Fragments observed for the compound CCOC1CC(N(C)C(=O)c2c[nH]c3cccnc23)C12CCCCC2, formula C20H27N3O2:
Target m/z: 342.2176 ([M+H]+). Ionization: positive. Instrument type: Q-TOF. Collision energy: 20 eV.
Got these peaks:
MZ | I(rel)
85.0656 | 22
121.1017 | 92
139.1124 | 22
145.0402 | 180
152.1440 | 46
167.1438 | 112
176.0825 | 288
198.1859 | 465
342.2183 | 999
CCS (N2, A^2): 187.4
